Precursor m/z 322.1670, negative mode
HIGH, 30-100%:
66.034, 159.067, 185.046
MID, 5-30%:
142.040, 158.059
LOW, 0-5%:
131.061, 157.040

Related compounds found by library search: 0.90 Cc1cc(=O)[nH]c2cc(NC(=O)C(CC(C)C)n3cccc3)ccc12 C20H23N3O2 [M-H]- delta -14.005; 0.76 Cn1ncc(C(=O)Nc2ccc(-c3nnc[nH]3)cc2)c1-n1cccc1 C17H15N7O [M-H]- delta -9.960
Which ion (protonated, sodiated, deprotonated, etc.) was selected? [M-H]-
Molecular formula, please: C18H21N5O
Molecular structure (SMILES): CC(C)CC(C(=O)Nc1cccc(-c2ncn[nH]2)c1)n1cccc1
Which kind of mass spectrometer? Orbitrap ID-X
Energy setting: 60% (normalized)
